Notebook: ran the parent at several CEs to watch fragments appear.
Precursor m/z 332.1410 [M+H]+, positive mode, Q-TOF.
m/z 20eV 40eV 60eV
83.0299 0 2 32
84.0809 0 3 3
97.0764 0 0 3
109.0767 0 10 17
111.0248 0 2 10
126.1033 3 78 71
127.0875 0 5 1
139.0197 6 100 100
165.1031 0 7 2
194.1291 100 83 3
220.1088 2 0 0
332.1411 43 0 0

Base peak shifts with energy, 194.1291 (C10H16N3O+) first, then 139.0197 (C7H4FO2+) at the top of the ramp.
{"fragments": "194.1291 C10H16N3O+; 139.0197 C7H4FO2+; 126.1033 C6H12N3+; 111.0248 C6H4FO+; 83.0299 C5H4F+", "formula": "C17H18FN3O3", "name": "2-[3-(5-cyclopropyl-1,2,4-oxadiazol-3-yl)piperidine-1-carbonyl]-3-fluorophenol", "smiles": "O=C(c1c(O)cccc1F)N1CCCC(c2noc(C3CC3)n2)C1"}
